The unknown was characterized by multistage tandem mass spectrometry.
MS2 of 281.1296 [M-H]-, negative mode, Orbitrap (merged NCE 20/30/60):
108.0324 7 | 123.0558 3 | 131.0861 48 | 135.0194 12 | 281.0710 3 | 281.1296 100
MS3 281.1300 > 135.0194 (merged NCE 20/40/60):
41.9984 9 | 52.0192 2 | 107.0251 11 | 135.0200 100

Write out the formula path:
C17H17N2O2- -(C11H14)-> C6H3N2O2-
State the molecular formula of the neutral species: C17H18N2O2
SMILES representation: COc1ccc(NC(=O)C(c2ccccc2)C2CC2)cn1
